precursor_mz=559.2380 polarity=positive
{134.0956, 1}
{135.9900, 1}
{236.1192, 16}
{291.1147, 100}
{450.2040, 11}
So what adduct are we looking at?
[2M+Na]+
Give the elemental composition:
C13H20N2O2S
Best-matching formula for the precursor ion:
C26H40N4NaO4S2+
DBE:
5
Predicted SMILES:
C1CCN(C(=O)c2cscn2)C1(CCC)COC
Instrument:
Bruker timsTOF Pro 2
Energy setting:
60 eV
CCS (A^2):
231.6
